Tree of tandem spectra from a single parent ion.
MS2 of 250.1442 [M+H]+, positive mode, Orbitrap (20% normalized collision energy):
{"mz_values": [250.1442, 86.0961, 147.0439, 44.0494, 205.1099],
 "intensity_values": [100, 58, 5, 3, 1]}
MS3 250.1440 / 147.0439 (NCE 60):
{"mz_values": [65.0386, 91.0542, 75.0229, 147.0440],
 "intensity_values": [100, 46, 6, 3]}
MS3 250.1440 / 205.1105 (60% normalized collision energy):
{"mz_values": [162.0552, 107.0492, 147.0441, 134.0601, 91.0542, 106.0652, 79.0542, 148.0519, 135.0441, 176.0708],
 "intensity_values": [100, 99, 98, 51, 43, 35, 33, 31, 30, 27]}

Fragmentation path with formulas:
C14H20NO3+, minus C5H13NO gives C9H7O2+
C14H20NO3+, minus C2H5O gives C12H15NO2+
What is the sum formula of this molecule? C14H19NO3. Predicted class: Benzopyrans / 1-benzopyrans. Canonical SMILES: CCCN1CCOC2c3cc(O)ccc3OCC21.
